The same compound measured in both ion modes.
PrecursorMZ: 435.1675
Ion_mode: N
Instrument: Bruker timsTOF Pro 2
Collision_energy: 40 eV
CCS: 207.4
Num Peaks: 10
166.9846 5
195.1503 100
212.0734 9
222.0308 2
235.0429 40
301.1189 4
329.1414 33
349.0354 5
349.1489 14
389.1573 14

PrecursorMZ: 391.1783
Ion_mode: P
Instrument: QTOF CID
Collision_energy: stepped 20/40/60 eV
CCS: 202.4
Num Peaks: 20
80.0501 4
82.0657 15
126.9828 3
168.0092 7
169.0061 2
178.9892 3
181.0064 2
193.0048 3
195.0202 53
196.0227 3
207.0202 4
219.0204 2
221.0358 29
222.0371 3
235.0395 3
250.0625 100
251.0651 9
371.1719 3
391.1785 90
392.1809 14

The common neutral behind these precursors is 390.1693 from 435.1675 as [M+HCOO]-; 390.1710 from 391.1783 as [M+H]+.
1. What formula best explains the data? C17H25F3N4OS
2. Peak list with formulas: from the [M+H]+ precursor, 250.0625 C9H11F3N3S+, 221.0358 C8H8F3N2S+, 207.0202 C7H6F3N2S+, 195.0202 C6H6F3N2S+, 82.0657 C5H8N+
3. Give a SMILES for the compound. CC1CCC(NC(=O)CN2CCN(c3ncc(C(F)(F)F)s3)CC2)CC1
